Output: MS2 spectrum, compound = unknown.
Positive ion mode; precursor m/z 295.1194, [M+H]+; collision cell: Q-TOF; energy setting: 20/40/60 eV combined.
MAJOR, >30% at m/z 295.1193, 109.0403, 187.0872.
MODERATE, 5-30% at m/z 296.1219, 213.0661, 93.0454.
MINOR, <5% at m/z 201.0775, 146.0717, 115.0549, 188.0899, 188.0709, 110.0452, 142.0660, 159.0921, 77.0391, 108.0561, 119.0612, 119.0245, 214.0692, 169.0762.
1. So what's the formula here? C16H14N4O2
2. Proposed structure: Cc1[nH]ncc1C(=O)Nc1ccc(Oc2ccccc2)nc1
